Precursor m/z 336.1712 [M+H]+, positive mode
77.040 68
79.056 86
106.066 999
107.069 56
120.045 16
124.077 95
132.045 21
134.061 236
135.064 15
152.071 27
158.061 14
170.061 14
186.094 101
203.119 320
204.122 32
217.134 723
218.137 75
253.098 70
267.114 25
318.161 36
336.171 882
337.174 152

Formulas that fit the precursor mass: C20H21N3O2 (+1.6 ppm), C18H26NO3P (-3.3 ppm), C15H27FNO4P (-6.7 ppm); 36 CHNOPSFCl formulas within 10 ppm
Determine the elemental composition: C20H21N3O2
Molecular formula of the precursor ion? C20H22N3O2+
What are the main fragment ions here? 318.161 C20H20N3O+; 217.134 C13H17N2O+; 203.119 C12H15N2O+; 186.094 C12H12NO+; 134.061 C8H8NO+; 106.066 C7H8N+; 77.040 C6H5+
Calculate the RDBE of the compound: 12
Best-matching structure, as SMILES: CCc1ccnc(C(=O)N2CCCCC2c2nc3ccccc3o2)c1
Compound: 2-[1-(4-ethylpyridine-2-carbonyl)piperidin-2-yl]-1,3-benzoxazole
Instrument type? Bruker timsTOF Pro 2
Energy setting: stepped 20/40/60 eV
CCS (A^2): 182.4
